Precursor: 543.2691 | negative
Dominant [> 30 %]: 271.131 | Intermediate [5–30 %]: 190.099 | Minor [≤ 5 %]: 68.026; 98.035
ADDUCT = [2M-H]-
FORMULA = C13H16N6O
FRAGMENTS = 271.131 C13H15N6O-, 190.099 C10H12N3O-
NAME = 2-(pyrrolidin-1-yl)-N-[(1H-1,2,3-triazol-4-yl)methyl]pyridine-3-carboxamide
SMILES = n1nc(CNC(=O)c2cccnc2N2CCCC2)c[nH]1
INSTRUMENT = Bruker timsTOF Pro 2
COLLISION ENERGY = 40 eV
CCS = 223.1
